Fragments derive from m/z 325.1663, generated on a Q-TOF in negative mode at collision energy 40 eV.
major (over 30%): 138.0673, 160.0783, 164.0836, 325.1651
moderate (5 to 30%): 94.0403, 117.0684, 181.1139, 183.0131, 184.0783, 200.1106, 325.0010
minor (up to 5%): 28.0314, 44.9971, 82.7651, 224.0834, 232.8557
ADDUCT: [M-H]-
NEUTRAL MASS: 326.1743
PRECURSOR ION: C18H21N4O2-
FRAGMENTS: 184.0783 C12H10NO-; 164.0836 C8H10N3O-; 160.0783 C10H10NO-; 138.0673 C6H8N3O-; 94.0403 C4H4N3-
FORMULA: C18H22N4O2
RDBE: 10
GROUPS: amide; methoxy; benzene ring
SMILES: c12c(cccc1C(=O)NC1CCc3nc(COC)nn3C1)CCC2
